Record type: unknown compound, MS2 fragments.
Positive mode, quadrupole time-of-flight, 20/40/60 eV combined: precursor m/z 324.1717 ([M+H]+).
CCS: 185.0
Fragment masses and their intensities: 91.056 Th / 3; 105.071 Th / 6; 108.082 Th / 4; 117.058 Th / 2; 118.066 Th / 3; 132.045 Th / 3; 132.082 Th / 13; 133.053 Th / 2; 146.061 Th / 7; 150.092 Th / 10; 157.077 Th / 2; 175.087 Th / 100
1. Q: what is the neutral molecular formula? C19H21N3O2
2. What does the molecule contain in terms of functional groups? amide; lactam; aniline nitrogen; benzene ring
3. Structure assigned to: N-(2-methylphenyl)-3-[(3-oxo-2,3-dihydro-1H-isoindol-5-yl)amino]butanamide
4. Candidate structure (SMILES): Cc1ccccc1NC(=O)CC(C)Nc1ccc2c(c1)C(=O)NC2
